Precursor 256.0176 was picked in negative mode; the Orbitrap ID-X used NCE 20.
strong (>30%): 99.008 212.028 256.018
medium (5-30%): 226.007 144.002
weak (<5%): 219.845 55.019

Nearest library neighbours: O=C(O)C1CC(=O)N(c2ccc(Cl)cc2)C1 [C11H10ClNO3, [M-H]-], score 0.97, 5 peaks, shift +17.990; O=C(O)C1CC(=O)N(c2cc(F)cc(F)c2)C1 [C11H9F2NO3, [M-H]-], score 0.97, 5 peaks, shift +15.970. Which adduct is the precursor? [M-H]-. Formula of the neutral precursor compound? C11H9ClFNO3. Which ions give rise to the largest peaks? 226.007 C10H6ClFNO2-; 212.028 C10H8ClFNO-; 144.002 C6H4ClFN-; 99.008 C4H3O3-. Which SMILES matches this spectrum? O=C(O)C1CC(=O)N(c2ccc(Cl)c(F)c2)C1.
